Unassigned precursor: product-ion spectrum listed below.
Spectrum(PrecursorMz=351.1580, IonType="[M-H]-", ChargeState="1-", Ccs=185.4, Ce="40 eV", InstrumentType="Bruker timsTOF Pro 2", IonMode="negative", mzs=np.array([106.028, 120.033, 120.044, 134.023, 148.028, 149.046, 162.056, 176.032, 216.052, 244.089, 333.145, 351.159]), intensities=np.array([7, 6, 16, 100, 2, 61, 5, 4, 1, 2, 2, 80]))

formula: C18H20N6O2
smiles: Cn1cnc2c(C(=O)N3CCCC3CCc3ccccn3)n[nH]c2c1=O
